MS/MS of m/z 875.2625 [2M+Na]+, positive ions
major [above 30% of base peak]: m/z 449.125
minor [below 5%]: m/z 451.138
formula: C21H22N4O4S
fragments: 449.125 C21H22N4NaO4S+
instrument: Bruker timsTOF Pro 2
collision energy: 40 eV
ccs: 289.1
